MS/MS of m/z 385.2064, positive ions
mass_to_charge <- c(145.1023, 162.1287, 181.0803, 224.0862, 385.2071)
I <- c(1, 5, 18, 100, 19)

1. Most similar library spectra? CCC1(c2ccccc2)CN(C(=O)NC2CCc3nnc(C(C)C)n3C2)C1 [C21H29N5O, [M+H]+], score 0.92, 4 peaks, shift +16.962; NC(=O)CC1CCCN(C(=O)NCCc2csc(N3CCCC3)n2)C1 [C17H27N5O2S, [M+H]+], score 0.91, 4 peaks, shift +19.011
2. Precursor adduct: [M+H]+
3. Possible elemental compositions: C13H30ClFN8S (+1.2 ppm), C21H28N4OS (+1.9 ppm), C13H24N10O4 (+2.4 ppm), C18H38ClO2PS (-7.1 ppm), C15H33N2O7P (-8.9 ppm); 65 CHNOPSFCl formulas within 10 ppm
4. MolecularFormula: C21H28N4OS
5. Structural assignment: Cc1ccc(CC2CN(C(=O)NCCc3csc(N4CCCC4)n3)C2)cc1
6. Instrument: Bruker timsTOF Pro 2
7. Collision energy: 20 eV
8. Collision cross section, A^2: 197.9
